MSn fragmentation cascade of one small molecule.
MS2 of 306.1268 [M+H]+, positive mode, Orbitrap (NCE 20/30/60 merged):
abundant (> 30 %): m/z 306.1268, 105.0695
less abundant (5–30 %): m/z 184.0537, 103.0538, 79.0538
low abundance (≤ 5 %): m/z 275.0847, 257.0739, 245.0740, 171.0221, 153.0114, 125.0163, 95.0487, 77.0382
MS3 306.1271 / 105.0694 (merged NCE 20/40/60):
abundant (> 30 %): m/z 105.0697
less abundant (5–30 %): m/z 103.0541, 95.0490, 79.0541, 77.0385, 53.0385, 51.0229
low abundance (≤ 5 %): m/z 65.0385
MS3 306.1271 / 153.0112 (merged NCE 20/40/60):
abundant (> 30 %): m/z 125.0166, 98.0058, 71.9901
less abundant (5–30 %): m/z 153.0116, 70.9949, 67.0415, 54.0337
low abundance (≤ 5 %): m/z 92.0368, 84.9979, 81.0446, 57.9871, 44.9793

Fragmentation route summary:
C15H20N3O2S+, minus C7H11N3O2S gives C8H9+
C15H20N3O2S+, minus C9H15NO gives C6H5N2OS+
- What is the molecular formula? C15H19N3O2S
- Report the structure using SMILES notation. CNC(=O)Cn1c(CO)cnc1SCc1ccccc1C
